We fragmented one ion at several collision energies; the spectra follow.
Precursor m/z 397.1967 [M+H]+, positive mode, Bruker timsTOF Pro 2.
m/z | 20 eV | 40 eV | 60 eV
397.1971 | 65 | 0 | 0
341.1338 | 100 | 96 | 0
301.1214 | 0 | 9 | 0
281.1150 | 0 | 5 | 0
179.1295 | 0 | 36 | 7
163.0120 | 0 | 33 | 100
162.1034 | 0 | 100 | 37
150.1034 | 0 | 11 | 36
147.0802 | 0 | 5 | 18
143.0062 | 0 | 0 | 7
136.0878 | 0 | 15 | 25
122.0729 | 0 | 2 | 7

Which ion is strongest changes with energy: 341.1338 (C14H16F3N6O+) at the low end, 163.0120 (C5H2F3N2O+) at the high end.
Formula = C18H23F3N6O
Smiles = c1(C(=O)N2CCCC(c3ccnc(N)n3)C2)cnn(C(C)(C)C)c1C(F)(F)F
